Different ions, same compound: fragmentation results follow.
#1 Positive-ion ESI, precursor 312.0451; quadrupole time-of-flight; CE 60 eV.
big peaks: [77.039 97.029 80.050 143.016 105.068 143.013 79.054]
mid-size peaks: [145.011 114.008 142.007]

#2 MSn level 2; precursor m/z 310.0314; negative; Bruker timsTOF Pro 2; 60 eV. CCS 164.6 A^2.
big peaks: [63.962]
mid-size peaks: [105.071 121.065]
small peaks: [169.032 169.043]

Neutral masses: 311.0378 from 312.0451 as [M+H]+, 311.0387 from 310.0314 as [M-H]-.
{"formula": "C14H14ClNO3S", "fragments": "from the [M-H]- precursor, 169.032 C8H9O2S-, 105.071 C8H9-, 63.962 O2S-", "smiles": "Cc1ccc(C)c(S(=O)(=O)Nc2cc(Cl)ccc2O)c1"}
